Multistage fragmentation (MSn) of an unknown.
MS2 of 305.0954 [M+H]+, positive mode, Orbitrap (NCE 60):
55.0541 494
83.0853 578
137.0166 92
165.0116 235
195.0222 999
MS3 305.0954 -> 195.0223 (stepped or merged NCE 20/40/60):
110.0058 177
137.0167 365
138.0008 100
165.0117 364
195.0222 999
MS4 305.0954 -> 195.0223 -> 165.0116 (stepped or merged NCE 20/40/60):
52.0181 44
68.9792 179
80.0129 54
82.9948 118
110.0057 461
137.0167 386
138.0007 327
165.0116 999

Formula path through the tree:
C15H17N2O3S+ -(C7H10O)-> C8H7N2O2S+ -(CH2O)-> C7H5N2OS+
Formula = C15H16N2O3S
Smiles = O=C(Nc1nc2cc3c(cc2s1)OCO3)C1CCCCC1
